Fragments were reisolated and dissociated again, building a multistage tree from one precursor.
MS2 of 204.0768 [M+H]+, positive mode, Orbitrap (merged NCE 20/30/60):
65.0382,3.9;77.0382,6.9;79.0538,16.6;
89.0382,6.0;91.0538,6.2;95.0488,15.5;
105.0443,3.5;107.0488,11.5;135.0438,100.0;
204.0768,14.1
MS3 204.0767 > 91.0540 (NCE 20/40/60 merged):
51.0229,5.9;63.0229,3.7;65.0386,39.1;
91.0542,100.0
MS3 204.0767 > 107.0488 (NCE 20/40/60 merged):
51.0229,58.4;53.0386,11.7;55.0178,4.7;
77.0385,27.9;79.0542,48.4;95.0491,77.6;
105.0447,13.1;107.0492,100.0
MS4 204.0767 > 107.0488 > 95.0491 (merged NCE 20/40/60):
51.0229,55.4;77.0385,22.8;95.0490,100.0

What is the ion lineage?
C10H10N3O2+ -(C3H3N3O2)-> C7H7+
C10H10N3O2+ -(C3H3N3O)-> C7H7O+ -(C)-> C6H7O+
Question: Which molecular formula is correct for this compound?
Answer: C10H9N3O2
Question: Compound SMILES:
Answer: O=C(O)c1cccc(Cn2cncn2)c1
